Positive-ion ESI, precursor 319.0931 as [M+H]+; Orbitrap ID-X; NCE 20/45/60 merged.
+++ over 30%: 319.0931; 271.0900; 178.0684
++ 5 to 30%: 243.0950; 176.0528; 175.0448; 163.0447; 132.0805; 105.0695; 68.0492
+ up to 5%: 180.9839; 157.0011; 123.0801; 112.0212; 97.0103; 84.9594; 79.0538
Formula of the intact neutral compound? C16H18N2OS2. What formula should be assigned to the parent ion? C16H19N2OS2+. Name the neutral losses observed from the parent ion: CH4S (methanethiol) to 271.0900. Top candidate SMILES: CSc1nc2c(c(=O)n1-c1cc(C)cc(C)c1)SC(C)C2.
